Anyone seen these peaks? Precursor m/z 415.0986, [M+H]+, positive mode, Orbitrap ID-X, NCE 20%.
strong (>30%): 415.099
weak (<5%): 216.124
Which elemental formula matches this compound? C17H19BrN8
Which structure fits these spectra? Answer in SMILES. Cc1cc(C)n(-c2ccc(N3CCN(c4ncc(Br)cn4)CC3)nn2)n1
